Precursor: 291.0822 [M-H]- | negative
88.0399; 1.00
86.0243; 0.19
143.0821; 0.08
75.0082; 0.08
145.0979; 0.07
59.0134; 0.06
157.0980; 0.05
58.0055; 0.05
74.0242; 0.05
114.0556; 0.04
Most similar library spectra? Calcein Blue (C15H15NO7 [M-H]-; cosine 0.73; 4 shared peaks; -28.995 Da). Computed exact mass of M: 292.0907. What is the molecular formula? C10H16N2O8. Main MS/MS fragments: 143.0821 C6H11N2O2-; 88.0399 C3H6NO2-; 86.0243 C3H4NO2-. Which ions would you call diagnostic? 74.0242 = glycinate, 59.0134 = acetate or sugar cross-ring ion. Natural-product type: Amino acids and Peptides; Small peptides. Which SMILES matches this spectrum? O=C(O)CN(CCN(CC(=O)O)CC(=O)O)CC(=O)O. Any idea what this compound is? EDTA. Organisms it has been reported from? Perilla frutescens, Microcystis aeruginosa. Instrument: Orbitrap ID-X. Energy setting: NCE 60%.
